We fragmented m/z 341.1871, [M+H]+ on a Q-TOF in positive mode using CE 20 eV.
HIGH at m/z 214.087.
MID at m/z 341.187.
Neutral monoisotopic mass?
340.1787
Formula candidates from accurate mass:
C20H24N2O3 (+3.3 ppm), C13H29FN4OS2 (+9.2 ppm), C14H29ClN2O5 (+9.8 ppm); 41 CHNOPSFCl formulas within 10 ppm
Predicted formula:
C20H24N2O3
Label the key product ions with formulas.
214.087 C13H12NO2+
Rings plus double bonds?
10
Which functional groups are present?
amide, benzene ring, morpholine
Putative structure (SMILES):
O=C(CCCc1ncc(-c2ccccc2)o1)N1CCOC2CCCC21
What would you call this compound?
1-{octahydrocyclopenta[b][1,4]oxazin-4-yl}-4-(5-phenyl-1,3-oxazol-2-yl)butan-1-one
